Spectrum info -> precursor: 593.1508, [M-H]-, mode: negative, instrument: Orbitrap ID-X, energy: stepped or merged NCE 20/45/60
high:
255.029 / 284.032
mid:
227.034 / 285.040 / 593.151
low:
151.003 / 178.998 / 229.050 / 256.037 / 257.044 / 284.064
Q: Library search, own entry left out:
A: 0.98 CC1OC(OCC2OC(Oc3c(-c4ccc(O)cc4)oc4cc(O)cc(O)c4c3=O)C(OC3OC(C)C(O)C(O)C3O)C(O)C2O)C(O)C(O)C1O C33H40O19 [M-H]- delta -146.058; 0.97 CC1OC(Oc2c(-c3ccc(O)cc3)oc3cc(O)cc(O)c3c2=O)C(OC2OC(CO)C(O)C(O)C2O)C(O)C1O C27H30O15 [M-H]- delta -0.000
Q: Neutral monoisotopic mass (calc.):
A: 594.1585
Q: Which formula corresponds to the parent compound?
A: C27H30O15
Q: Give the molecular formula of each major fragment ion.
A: 285.040 C15H9O6-; 284.032 C15H8O6-; 255.029 C14H7O5-
Q: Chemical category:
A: Flavonoid glycosides
Q: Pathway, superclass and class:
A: Shikimates and Phenylpropanoids / Flavonoids / Flavonols
Q: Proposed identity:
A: Kaempferol-3-glucorhamnoside
Q: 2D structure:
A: CC1OC(OC2C(Oc3c(-c4ccc(O)cc4)oc4cc(O)cc(O)c4c3=O)OC(CO)C(O)C2O)C(O)C(O)C1O
